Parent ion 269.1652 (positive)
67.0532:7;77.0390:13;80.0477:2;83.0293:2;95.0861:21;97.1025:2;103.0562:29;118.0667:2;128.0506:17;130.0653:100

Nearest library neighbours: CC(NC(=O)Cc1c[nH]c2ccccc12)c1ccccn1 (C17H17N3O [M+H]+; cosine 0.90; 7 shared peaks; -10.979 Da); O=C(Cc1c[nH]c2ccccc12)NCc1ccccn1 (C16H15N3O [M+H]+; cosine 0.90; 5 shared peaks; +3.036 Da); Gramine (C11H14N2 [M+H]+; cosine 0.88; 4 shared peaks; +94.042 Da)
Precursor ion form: [M+H]+
Enter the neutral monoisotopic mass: 268.1576
Anyone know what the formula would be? C17H20N2O
Calculated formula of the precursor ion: C17H21N2O+
Which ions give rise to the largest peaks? 130.0653 C9H8N+; 128.0506 C9H6N+; 103.0562 C8H7+; 95.0861 C7H11+; 77.0390 C6H5+
Characteristic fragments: 77.0390 = phenyl
Connectivity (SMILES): O=C(NCc1cc2ccccc2[nH]1)C1CC2CCC1C2
Name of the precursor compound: N-[(1H-indol-2-yl)methyl]bicyclo[2.2.1]heptane-2-carboxamide
MS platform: Bruker timsTOF Pro 2
Energy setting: 60 eV
CCS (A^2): 166.4
